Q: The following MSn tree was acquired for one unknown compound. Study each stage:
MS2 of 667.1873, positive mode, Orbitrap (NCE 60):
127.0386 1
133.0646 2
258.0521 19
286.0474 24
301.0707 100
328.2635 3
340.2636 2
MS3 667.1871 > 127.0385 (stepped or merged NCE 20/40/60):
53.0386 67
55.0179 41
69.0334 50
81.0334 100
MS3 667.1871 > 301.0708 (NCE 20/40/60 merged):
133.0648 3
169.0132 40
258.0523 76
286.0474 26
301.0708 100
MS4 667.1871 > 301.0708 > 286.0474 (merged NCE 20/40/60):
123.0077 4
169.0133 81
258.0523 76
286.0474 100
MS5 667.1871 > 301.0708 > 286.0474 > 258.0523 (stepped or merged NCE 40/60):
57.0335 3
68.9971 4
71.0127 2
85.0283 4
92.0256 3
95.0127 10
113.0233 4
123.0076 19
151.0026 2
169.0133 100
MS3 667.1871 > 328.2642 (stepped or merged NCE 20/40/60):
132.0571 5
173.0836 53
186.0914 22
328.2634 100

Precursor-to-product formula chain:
C30H35O17+ -(C24H28O14)-> C6H7O3+
C30H35O17+ -(C14H22O11)-> C16H13O6+ -(CH3)-> C15H10O6+ -(CO)-> C14H10O5+
Anyone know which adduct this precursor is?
[M+H]+
Molecular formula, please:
C30H34O17
Structural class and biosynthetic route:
Shikimates and Phenylpropanoids > Flavonoids > Flavones
Inferred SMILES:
c1(OC2OC(CO)C(O)C(O)C2OC2OC(COC(C)=O)C(O)C(O)C2O)cc(O)c2c(=O)cc(-c3ccc(OC)cc3)oc2c1O
Compound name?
7-[2-O-(6-O-Acetyl-beta-D-allopyranosyl)-beta-D-glucopyranosyloxy]-5,8-dihydroxy-4'-methoxyflavone
Typical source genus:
Sideritis
